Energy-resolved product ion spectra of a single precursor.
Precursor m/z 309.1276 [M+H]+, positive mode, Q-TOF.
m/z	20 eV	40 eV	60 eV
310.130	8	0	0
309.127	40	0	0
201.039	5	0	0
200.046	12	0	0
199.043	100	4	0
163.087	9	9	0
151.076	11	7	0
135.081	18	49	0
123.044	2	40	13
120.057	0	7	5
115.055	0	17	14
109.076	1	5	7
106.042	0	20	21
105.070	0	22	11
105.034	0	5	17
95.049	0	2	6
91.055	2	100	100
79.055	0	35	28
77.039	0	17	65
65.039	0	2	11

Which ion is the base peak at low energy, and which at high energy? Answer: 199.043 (C9H11O3S+) and 91.055 (C7H7+), respectively.
1. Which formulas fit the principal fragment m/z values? 199.043 C9H11O3S+, 135.081 C9H11O+, 115.055 C9H7+, 106.042 C7H6O+, 105.070 C8H9+, 105.034 C7H5O+, 91.055 C7H7+, 79.055 C6H7+
2. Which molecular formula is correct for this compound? C15H20N2O3S
3. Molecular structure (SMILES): c1c(S(=O)(=O)n2cc(C)nc2CC)ccc(OCC)c1C
